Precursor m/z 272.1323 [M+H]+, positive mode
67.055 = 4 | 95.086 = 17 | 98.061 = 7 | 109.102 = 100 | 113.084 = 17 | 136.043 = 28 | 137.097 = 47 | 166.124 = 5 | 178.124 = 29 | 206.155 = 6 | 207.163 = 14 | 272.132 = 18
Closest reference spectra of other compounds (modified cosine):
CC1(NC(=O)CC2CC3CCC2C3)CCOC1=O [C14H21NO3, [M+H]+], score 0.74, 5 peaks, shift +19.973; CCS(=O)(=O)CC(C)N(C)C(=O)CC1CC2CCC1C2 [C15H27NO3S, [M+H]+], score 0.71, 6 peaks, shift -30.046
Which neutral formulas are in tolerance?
C13H19ClFN3 (-0.5 ppm), C11H15F2N5O (+2.1 ppm), C8H16F3N5O2 (-2.2 ppm), C13H21NO3S (+3.0 ppm); 15 CHNOPSFCl formulas within 10 ppm
Q: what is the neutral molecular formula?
C13H21NO3S
SMILES:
C1C2CCC1C(CC(=O)N(C)C1CS(=O)(=O)C1)C2
Which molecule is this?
2-{bicyclo[2.2.1]heptan-2-yl}-N-(1,1-dioxo-1lambda6-thietan-3-yl)-N-methylacetamide
MS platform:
Bruker timsTOF Pro 2
Which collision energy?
stepped 20/40/60 eV
Collision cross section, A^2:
166.3
